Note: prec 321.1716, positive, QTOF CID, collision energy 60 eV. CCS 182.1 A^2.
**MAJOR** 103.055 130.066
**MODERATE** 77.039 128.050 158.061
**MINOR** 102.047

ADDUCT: [M+H]+
FRAGMENTS: 158.061 C10H8NO+; 130.066 C9H8N+; 128.050 C9H6N+; 77.039 C6H5+
DIAGNOSTIC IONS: 77.039 = phenyl
FORMULA: C19H20N4O
SMILES: Cn1ccc2ccc(C(=O)Nc3cccnc3N3CCCC3)cc21
NAME: 1-methyl-N-[2-(pyrrolidin-1-yl)pyridin-3-yl]-1H-indole-6-carboxamide
